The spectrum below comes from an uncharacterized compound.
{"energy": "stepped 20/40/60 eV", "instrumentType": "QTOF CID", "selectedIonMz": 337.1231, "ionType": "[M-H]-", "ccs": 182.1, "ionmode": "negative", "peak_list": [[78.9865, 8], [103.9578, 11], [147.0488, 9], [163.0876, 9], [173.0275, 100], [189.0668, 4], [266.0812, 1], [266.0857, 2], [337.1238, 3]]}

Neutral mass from [M-H]-: 337.1231 + 1.0073 = 338.1304 Da.
For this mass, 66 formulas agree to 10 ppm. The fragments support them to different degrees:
C16H22N2O4S +1.0 ppm, 99%
C13H23FN2O5S -2.4 ppm, 96%
C10H23N6O3PS +4.1 ppm, 99%
Coverage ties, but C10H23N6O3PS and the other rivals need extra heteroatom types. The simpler C16H22N2O4S is right (+1.0 ppm; RDBE 7).
Proposed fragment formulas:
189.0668 C10H9N2O2-, loss of C6H12O2S
173.0275 C7H9O3S-, loss of C9H12N2O
163.0876 C9H11N2O-, loss of C7H10O3S
147.0488 C6H11O2S-, loss of C10H10N2O2
103.9578 C2O3S-, loss of C14H21N2O
78.9865 CH3O2S-, loss of C15H18N2O2
Substructures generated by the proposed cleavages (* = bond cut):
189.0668 *C(=O)N(CCC(N)=O)c1ccccc1
173.0275 *C(=O)CS(=O)(=O)C1CCCC1
163.0876 *N(CCC(N)=O)c1ccccc1
147.0488 *CS(=O)(=O)C1CCCC1
Solution: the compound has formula C16H22N2O4S and SMILES S(=O)(=O)(CC(=O)N(CCC(N)=O)c1ccccc1)C1CCCC1.
